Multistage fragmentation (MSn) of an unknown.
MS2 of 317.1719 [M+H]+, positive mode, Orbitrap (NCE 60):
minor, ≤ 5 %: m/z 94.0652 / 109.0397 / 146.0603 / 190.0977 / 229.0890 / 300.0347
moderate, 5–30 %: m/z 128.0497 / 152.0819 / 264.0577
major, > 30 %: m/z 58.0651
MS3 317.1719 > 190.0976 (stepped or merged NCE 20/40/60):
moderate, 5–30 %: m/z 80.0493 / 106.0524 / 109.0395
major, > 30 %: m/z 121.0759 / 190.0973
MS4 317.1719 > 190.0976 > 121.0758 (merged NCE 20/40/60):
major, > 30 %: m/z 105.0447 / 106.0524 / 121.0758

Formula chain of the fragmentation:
C15H21N6O2+ -(C5H9N3O)-> C10H12N3O+ -(C3H3NO)-> C7H9N2+
Q: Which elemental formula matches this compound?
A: C15H20N6O2
Q: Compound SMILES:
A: n1oc(CN2CC3CN(c4nccc(OC)n4)CC3C2)nc1C
